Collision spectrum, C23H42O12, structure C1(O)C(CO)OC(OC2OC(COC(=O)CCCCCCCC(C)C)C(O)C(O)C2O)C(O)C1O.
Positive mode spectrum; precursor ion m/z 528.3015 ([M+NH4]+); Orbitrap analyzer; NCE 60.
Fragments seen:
mz <- c(109.1009, 97.0281, 95.0852, 85.0281, 81.0695, 81.0332, 69.0332, 57.0697)
RelativeIntensity <- c(25, 35, 100, 47, 32, 47, 39, 31)
ann <- c("C8H13+", "C5H5O2+", "C7H11+", "C4H5O2+", "C6H9+", "C5H5O+", "C4H5O+", "C4H9+")
